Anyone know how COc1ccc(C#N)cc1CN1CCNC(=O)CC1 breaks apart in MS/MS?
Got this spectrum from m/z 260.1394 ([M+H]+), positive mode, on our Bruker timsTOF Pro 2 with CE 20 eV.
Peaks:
Large, >30% | 146.060
Medium, 5-30% | 260.140 218.129 116.050
Small, <5% | 118.065
CCS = 163.9
